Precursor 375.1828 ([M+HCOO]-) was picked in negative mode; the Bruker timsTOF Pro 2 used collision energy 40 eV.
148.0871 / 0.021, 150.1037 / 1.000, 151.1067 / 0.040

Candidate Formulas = C18H23FN4O (-3.0 ppm), C10H25ClF2N8 (-3.9 ppm), C12H25F3N4O3 (-9.9 ppm); 34 CHNOPSFCl formulas within 10 ppm
Formula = C18H23FN4O
Smiles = Cc1ccc(C(C)NC(=O)N2CCC(c3c[nH]cn3)CC2)cc1F
